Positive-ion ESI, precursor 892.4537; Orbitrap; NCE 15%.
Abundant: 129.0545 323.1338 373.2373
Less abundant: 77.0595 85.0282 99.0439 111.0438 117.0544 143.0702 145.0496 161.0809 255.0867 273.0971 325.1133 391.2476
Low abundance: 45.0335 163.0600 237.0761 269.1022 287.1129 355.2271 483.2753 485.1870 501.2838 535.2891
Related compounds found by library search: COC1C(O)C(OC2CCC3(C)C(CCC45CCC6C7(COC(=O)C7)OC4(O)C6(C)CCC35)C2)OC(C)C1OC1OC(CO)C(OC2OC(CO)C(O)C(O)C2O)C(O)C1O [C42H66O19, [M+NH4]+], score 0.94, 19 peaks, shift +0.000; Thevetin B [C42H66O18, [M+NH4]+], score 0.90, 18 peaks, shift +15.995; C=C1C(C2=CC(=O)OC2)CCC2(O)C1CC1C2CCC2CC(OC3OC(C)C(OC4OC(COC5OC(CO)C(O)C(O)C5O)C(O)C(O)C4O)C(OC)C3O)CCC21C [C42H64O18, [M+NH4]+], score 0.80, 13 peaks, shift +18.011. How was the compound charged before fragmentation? [M+NH4]+. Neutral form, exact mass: 874.4198. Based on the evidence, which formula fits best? C42H66O19. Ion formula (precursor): C42H70NO19+. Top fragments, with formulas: 391.2476 C23H35O5+, 373.2373 C23H33O4+, 325.1133 C12H21O10+, 145.0496 C6H9O4+, 129.0545 C6H9O3+, 99.0439 C5H7O2+, 85.0282 C4H5O2+, 77.0595 C3H9O2+. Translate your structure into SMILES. COC1C(O)C(OC2CCC3(C)C(CCC4C3CCC35COC6(COC(=O)C6)C3CCC45O)C2)OC(C)C1OC1OC(CO)C(OC2OC(CO)C(O)C(O)C2O)C(O)C1O.
